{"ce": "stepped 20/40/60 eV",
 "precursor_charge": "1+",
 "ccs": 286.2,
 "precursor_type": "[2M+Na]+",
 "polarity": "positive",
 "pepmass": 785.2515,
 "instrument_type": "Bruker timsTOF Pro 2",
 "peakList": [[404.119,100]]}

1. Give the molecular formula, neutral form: C18H18F3N3O3
2. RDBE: 10
